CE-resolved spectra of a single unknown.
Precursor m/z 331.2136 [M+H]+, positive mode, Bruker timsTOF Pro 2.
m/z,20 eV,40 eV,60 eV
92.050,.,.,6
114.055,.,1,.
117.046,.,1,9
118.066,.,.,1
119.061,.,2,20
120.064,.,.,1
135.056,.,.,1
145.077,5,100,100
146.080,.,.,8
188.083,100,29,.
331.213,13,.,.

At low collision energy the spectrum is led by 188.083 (C10H10N3O+); at high energy, 145.077 (C9H9N2+) takes over.
FORMULA	C18H26N4O2
SMILES	Cc1cccc2nc(CNC(=O)N3CCOCC3CC(C)C)cn12
